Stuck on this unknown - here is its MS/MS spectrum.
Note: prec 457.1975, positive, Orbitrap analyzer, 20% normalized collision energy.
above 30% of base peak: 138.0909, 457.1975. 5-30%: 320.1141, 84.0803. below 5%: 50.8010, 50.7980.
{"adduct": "[M+H]+", "neutral_mass": "456.1910", "precursor_ion": "C25H25N6O3+", "fragments": "320.1141 C17H14N5O2+; 138.0909 C8H12NO+; 84.0803 C5H10N+", "diagnostic_ions": "84.0803 = tetrahydropyridinium (piperidine type)", "formula": "C25H24N6O3", "rdbe": "17", "groups": "amide; benzene ring; piperidine; imidazole; pyrimidine", "smiles": "C=CC(=O)N1CCCC(n2c(=O)n(-c3ccc(Oc4ccccc4)cc3)c3c(N)ncnc32)C1"}
